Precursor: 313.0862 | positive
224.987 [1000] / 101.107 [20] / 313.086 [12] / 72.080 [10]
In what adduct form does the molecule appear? [M+H]+. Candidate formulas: C13H22ClFOS2 (+1.5 ppm), C15H18Cl2N2O (-2.2 ppm), C9H15F2N4O4P (-3.1 ppm); 33 CHNOPSFCl formulas within 5 ppm. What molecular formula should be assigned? C15H18Cl2N2O. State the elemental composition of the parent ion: C15H19Cl2N2O+. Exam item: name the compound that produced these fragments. N'-{[5-(3,5-dichlorophenyl)furan-2-yl]methyl}-N,N-dimethylethane-1,2-diamine. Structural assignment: C(CN(C)C)NCc1ccc(-c2cc(Cl)cc(Cl)c2)o1. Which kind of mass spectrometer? Orbitrap ID-X. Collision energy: NCE 20.
